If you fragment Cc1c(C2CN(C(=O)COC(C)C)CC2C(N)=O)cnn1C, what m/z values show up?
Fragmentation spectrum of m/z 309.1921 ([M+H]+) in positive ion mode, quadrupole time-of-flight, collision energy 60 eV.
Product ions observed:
80.0498 14
94.0656 13
95.0604 14
97.0767 15
106.0655 21
107.0605 16
109.0764 100
111.0914 12
121.0765 48
123.0918 19
132.0687 31
133.0751 18
135.0914 13
138.1025 93
147.0925 32
CCS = 177.3
